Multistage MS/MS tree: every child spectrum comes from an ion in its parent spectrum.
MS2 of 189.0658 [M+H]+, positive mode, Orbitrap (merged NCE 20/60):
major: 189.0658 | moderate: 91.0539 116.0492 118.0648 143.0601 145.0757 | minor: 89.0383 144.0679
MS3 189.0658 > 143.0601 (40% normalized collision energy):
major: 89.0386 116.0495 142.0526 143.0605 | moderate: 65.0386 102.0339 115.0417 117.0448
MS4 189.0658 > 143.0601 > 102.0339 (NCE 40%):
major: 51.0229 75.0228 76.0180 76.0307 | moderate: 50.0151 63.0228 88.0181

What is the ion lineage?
C10H9N2O2+ -(CH2O2)-> C9H7N2+ -(C2H3N)-> C7H4N+
1. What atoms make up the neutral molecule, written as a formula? C10H8N2O2
2. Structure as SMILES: Cc1cc2nccnc2cc1C(=O)O
